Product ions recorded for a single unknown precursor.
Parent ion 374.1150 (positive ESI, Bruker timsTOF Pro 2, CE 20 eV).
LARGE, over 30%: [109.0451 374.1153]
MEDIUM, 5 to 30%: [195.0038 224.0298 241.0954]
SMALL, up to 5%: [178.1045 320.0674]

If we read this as [M+H]+, the neutral should be 374.1150 - 1.0073 = 373.1077 Da.
formula_candidates=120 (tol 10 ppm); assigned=C16H18F3N3O2S; error=+1.5 ppm; rdbe=8
Subformula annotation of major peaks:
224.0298 C6H8F2N3O2S+, loss of C10H11F
195.0038 C5H5F2N2O2S+, loss of C11H14FN
109.0451 C7H6F+, loss of C9H13F2N3O2S; fluorobenzyl
Matched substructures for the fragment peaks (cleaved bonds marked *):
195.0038 *S(=O)(=O)c1cnn(CC(F)F)c1
109.0451 *Cc1ccc(F)cc1
Solution: N-(cyclopropylmethyl)-1-(2,2-difluoroethyl)-N-[(4-fluorophenyl)methyl]-1H-pyrazole-4-sulfonamide (C16H18F3N3O2S), SMILES C(C1CC1)N(Cc1ccc(F)cc1)S(=O)(=O)c1cnn(CC(F)F)c1.
